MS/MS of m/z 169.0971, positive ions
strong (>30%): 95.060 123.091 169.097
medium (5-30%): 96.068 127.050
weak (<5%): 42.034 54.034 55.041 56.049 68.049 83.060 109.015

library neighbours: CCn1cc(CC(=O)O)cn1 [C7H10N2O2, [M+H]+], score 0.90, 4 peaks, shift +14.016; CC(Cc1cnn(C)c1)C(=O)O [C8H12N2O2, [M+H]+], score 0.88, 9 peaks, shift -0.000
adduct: [M+H]+
neutral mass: 168.0899
candidate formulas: C8H12N2O2 (-0.3 ppm)
formula: C8H12N2O2
fragments: 123.091 C7H11N2+; 96.068 C5H8N2+; 95.060 C5H7N2+; 83.060 C4H7N2+
groups: carboxylic acid; pyrazole
smiles: CC(Cc1ccnn1C)C(=O)O
instrument: Orbitrap ID-X
collision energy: stepped or merged NCE 20/30/60
